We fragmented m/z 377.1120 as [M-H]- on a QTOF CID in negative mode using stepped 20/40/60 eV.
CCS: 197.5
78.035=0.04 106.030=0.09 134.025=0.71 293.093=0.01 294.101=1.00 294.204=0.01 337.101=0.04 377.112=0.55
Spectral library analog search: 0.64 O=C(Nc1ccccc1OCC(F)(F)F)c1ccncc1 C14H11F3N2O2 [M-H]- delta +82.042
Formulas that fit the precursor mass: C19H17F3N2O3 (+0.4 ppm), C17H28ClO3PS (+2.0 ppm), C10H27N4O5PS2 (+8.5 ppm); 138 CHNOPSFCl formulas within 10 ppm
Chemical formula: C19H17F3N2O3
Which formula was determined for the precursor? C19H16F3N2O3-
Main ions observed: 337.101 C19H14FN2O3-; 294.101 C17H14N2O3-; 134.025 C7H4NO2-; 106.030 C6H4NO-; 78.035 C5H4N-
Elucidated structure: O=C(Nc1ccc(OCC(F)(F)F)cc1)c1cccc(N2CCCC2=O)c1
